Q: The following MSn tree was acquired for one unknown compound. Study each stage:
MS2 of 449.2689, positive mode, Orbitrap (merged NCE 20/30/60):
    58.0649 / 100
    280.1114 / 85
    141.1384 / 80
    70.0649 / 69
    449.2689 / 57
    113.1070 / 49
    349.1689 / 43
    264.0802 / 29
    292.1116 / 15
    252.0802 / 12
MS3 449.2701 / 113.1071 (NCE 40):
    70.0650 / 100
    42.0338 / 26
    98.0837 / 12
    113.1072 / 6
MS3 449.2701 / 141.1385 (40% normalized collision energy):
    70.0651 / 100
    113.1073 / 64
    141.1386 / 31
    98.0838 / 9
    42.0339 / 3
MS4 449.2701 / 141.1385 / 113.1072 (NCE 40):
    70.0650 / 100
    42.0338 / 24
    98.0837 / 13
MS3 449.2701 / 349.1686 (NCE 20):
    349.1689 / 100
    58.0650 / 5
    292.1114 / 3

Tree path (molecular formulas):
C22H37N6O2S+, minus C16H24N4O2S gives C6H13N2+
C22H37N6O2S+, minus C14H20N4O2S gives C8H17N2+, minus C2H4 gives C6H13N2+
C22H37N6O2S+, minus C5H12N2 gives C17H25N4O2S+
What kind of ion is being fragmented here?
[M+H]+
Molecular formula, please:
C22H36N6O2S
2D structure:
CN(C)Cc1nc(N(C)CCCN2CCN(C)CC2)c2c(C)c(C(=O)OCC)sc2n1
